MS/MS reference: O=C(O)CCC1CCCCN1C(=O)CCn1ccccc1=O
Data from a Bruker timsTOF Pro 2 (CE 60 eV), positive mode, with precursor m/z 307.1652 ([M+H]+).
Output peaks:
- large, >30%: 140.1074 / 96.0447
- medium, 5-30%: 78.0339
- small, <5%: 81.0700 / 84.0450 / 138.0920 / 95.0862 / 122.0970 / 79.0544
Collision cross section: 167.8
